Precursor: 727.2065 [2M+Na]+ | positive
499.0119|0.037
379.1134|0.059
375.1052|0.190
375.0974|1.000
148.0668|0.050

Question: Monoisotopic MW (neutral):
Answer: 352.1084
Question: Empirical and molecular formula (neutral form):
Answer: C17H13FN6O2
Question: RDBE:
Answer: 14
Question: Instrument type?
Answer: Bruker timsTOF Pro 2
Question: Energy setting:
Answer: 40 eV
Question: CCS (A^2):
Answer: 250.2
